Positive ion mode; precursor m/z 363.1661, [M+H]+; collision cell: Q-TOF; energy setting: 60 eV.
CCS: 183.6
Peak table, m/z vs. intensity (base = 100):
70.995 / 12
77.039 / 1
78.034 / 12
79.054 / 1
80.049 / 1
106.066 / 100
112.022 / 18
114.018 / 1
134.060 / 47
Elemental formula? C18H23FN4OS. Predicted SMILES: Cc1nc(CN2CC(F)CC2CNC(=O)CCc2ccccn2)cs1. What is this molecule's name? N-{[(2S,4S)-4-fluoro-1-[(2-methyl-1,3-thiazol-4-yl)methyl]pyrrolidin-2-yl]methyl}-3-(pyridin-2-yl)propanamide.
